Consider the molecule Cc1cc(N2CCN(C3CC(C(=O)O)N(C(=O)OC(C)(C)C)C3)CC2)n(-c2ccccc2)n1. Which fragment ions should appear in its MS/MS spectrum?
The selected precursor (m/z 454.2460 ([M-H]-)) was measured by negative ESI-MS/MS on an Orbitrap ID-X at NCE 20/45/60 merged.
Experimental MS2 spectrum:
(57.034,13) | (66.034,60) | (73.065,17) | (95.048,5) | (96.056,4) | (110.024,6) | (112.040,5) | (169.097,9) | (172.087,5) | (186.103,8) | (241.145,16) | (310.203,7) | (352.177,5) | (354.193,92) | (380.172,10) | (454.246,100).
